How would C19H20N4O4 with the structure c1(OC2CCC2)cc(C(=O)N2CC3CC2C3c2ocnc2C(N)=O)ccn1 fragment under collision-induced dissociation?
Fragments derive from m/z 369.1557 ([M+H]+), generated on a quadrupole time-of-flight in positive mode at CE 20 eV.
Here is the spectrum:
strong (>30%): 315.109 369.156 151.051
medium (5-30%): 298.083 341.162
weak (<5%): 176.082 149.084 176.071 134.025 122.024 177.073 287.115
Collision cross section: 183.2
